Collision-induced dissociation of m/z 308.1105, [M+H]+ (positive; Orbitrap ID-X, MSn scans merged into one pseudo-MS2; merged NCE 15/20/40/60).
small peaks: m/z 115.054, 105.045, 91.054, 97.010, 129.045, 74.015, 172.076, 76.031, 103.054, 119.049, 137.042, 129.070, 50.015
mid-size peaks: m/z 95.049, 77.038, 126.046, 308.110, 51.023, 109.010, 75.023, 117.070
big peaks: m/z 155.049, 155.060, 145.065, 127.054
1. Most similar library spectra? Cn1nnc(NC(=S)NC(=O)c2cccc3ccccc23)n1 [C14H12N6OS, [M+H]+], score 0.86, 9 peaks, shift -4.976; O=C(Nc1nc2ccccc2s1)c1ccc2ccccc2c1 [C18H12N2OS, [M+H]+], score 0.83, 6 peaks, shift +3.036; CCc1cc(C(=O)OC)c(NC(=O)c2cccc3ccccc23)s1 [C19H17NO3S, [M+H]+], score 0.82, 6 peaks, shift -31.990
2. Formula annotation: C19H17NOS
3. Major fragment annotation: 155.049 C11H7O+; 127.054 C10H7+; 126.046 C10H6+; 109.010 C6H5S+; 97.010 C5H5S+; 77.038 C6H5+; 51.023 C4H3+
4. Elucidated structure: O=C(NCC1(c2cccs2)CC1)c1cccc2ccccc12
